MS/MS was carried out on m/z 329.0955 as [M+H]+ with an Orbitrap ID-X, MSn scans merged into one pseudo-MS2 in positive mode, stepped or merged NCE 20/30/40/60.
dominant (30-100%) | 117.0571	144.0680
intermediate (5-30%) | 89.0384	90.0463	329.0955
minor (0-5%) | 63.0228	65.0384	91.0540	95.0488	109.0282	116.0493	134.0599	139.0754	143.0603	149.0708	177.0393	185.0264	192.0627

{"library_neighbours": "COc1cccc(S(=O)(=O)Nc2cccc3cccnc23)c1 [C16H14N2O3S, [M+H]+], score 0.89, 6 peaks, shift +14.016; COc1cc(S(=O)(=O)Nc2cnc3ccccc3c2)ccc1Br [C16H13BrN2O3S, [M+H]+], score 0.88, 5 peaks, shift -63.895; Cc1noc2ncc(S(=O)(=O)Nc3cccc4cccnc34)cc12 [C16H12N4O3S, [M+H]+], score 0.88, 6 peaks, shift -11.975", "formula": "C17H16N2O3S", "smiles": "COc1ccc(-c2noc(CSc3ccccc3)n2)cc1OC"}
